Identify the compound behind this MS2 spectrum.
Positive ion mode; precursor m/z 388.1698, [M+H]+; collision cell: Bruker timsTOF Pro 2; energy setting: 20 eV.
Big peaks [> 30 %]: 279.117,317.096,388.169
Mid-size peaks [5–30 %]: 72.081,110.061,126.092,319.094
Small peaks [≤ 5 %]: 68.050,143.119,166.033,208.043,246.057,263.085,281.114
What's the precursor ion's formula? C20H26N3O3S+. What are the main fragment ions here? 317.096 C16H17N2O3S+, 279.117 C14H19N2O2S+, 110.061 C6H8NO+. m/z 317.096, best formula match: C16H17N2O3S+. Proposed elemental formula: C20H25N3O3S. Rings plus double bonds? 10. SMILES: Cc1noc(C)c1CSc1ccccc1C(=O)NCCC(=O)N1CCCC1.
